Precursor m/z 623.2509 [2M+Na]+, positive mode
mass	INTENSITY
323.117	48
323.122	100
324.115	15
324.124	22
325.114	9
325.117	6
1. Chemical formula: C17H20N2OS
2. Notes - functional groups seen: amide; thioether; benzene ring; pyridine
3. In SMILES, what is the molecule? CC1(C)CCN(C(=O)c2ccc3ccccc3n2)CCS1
4. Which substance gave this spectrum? 2-(7,7-dimethyl-1,4-thiazepane-4-carbonyl)quinoline
5. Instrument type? Bruker timsTOF Pro 2
6. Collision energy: 20 eV
7. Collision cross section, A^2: 238.8
